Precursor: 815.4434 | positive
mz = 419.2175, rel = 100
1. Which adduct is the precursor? [2M+Na]+
2. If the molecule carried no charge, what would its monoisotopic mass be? 396.2274
3. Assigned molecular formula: C21H28N6O2
4. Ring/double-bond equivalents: 11
5. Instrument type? Bruker timsTOF Pro 2
6. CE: 20 eV
7. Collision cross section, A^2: 287.3
